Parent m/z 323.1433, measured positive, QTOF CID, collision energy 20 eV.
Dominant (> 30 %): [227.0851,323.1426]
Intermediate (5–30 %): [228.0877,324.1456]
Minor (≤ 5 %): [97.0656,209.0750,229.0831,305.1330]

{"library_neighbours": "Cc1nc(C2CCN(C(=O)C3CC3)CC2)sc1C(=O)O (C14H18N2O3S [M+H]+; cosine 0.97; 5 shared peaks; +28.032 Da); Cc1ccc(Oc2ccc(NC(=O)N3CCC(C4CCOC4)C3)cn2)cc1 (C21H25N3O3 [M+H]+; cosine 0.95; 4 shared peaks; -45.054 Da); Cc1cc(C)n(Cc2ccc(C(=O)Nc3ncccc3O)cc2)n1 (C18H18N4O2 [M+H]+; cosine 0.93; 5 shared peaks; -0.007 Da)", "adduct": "[M+H]+", "neutral_mass": "322.1351", "formula": "C16H22N2O3S", "fragments": "305.1330 C16H21N2O2S+, 227.0851 C10H15N2O2S+", "smiles": "n1c(C2CCN(C(=O)CC3CCC3)CC2)sc(C(=O)O)c1C"}
